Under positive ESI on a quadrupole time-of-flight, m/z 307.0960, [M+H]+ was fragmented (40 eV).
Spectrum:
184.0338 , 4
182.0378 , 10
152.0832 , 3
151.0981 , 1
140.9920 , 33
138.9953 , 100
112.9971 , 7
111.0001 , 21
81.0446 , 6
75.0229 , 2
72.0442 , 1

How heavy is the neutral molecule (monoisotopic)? 306.0884
Parent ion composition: C14H16ClN4O2+
Major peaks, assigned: 182.0378 C9H9ClNO+, 138.9953 C7H4ClO+, 111.0001 C6H4Cl+
Interpret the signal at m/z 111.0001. C6H4Cl+
What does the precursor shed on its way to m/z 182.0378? C5H7N3O
Formula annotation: C14H15ClN4O2
How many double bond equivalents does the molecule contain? 9
Which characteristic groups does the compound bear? amide; benzene ring; pyrazole; aryl chloride
Structure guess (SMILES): O=C(Cn1cccn1)NCCNC(=O)c1ccccc1Cl
